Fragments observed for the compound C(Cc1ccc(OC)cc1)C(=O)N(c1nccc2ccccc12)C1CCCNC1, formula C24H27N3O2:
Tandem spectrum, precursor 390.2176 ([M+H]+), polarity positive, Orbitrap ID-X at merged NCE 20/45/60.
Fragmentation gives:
Dominant at m/z 84.081 [C5H10N+], 121.065 [C8H9O+], 145.076 [C9H9N2+], 211.123 [C14H15N2+], 228.150 [C14H18N3+].
Intermediate at m/z 56.049 [C3H6N+], 157.076 [C10H9N2+], 169.076 [C11H9N2+], 183.092 [C12H11N2+], 390.218 [C24H28N3O2+].
Minor at m/z 67.054 [C5H7+], 146.060 [C9H8NO+], 229.133 [C14H17N2O+], 246.149 [C15H20NO2+], 307.144 [C19H19N2O2+].
